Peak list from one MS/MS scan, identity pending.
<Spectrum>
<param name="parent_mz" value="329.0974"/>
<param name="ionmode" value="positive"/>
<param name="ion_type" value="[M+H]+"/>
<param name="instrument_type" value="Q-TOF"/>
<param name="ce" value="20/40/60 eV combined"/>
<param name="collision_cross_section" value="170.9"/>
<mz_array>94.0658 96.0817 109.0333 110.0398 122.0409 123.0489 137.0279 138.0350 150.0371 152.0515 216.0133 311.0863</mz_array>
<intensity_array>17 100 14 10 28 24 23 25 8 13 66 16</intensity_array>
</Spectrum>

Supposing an [M+H]+ ion, M works out to 329.0974 - 1.0073 = 328.0901 Da.
Of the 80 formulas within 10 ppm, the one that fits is C14H17FN2O4S (+2.5 ppm, RDBE 7).
Main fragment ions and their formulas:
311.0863 C14H16FN2O3S+, loss of water (H2O)
216.0133 C8H7FNO3S+, loss of C6H11NO
138.0350 C7H5FNO+, loss of C7H13NO3S
122.0409 C7H5FN+, loss of C7H13NO4S
96.0817 C6H10N+, loss of C8H8FNO4S
The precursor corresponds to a C14H17FN2O4S species with structure CS(=O)(=O)Nc1ccc(F)cc1C(=O)N1CC(O)C2(CC2)C1.
WARNING: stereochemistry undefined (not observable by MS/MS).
